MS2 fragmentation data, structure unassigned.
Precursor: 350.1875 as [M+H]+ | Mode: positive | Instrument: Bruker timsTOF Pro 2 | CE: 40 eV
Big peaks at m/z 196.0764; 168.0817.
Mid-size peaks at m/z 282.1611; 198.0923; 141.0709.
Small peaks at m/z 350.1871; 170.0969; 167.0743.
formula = C21H23N3O2
smiles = c1ccc(-c2ccc(C(=O)N3CCN(C(=O)C4CC4)CC3)c(C)n2)cc1
